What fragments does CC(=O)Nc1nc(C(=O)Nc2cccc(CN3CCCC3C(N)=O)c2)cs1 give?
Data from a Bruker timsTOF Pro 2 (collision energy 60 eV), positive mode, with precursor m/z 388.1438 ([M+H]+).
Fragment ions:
strong (>30%): 162.0380 190.0223 205.0437 [C10H9N2OS+] 232.0547 [C11H10N3OS+]
medium (5-30%): 126.9967 [C4H3N2OS+] 130.0657 [C9H8N+] 132.0451 [C8H6NO+] 145.0770 [C9H9N2+] 146.0608 [C9H8NO+] 147.0270 161.0718 [C9H9N2O+] 172.0219 173.0714 [C10H9N2O+] 175.0093 177.0487 [C9H9N2S+] 187.0326 [C10H7N2S+] 189.0488 [C10H9N2S+] 214.0444 [C11H8N3S+]
weak (<5%): 131.0736 [C9H9N+] 169.0073 [C6H5N2O2S+]
